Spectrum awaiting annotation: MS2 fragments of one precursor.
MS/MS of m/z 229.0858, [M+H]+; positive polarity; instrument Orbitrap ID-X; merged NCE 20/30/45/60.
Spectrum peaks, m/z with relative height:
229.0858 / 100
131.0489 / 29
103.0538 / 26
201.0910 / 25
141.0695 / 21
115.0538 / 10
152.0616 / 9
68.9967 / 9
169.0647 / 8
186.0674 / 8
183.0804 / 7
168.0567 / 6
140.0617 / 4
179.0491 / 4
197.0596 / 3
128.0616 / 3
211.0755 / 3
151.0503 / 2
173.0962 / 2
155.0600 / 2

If [M+H]+ is correct, the neutral compound is 229.0858 - 1.0073 = 228.0785 Da.
We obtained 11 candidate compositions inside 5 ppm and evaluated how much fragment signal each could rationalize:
C14H12O3 -0.5 ppm, 95%
C5H14FN4O3P -1.0 ppm, 92%
C8H13N4O2P +4.0 ppm, 76%
Looks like C14H12O3 is the answer: fragments fit, -0.5 ppm, RDBE 9.
How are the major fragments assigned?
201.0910 C13H13O2+, loss of carbon monoxide (CO)
186.0674 C12H10O2+, loss of C2H3O
169.0647 C12H9O+, loss of C2H4O2
152.0616 C12H8+, loss of C2H5O3
103.0538 C8H7+, loss of C6H6O3
Structural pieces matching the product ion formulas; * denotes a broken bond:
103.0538 *C=Cc1ccccc1
Which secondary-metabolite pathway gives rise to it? Shikimates and Phenylpropanoids; Styrylpyrones
Natural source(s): Piper methysticum, Piper majusculum, Alpinia zerumbet, Lindera umbellata and 12 more
The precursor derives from Desmethoxyyangonin (C14H12O3), SMILES COc1cc(C=Cc2ccccc2)oc(=O)c1.
